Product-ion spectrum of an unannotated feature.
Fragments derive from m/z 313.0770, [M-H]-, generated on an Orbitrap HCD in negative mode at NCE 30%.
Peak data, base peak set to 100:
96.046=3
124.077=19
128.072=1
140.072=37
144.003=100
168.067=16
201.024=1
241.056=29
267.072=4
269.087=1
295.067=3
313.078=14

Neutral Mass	314.0833
Fragments	241.056 C11H11ClFN2O-; 144.003 C6H4ClFN-; 140.072 C7H10NO2-
Formula	C14H16ClFN2O3
Rdbe	7
Groups	carboxylic acid; amide; tertiary amine; benzene ring; pyrrolidine; aryl fluoride; aryl chloride
Smiles	CC1(C(=O)O)CCCN1CC(=O)Nc1ccc(F)cc1Cl
